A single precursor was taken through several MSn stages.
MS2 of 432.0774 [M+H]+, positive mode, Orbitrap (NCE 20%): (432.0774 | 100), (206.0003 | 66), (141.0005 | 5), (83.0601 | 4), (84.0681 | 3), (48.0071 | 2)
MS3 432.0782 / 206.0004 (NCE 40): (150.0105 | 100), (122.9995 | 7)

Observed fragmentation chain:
C20H19ClN3O4S+, minus C10H14N2O2S gives C10H5ClNO2+
Question: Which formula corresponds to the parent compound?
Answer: C20H18ClN3O4S
Question: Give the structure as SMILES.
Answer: O=C(c1cc(=O)[nH]c2ccc(Cl)cc12)N1CCN(S(=O)(=O)c2ccccc2)CC1
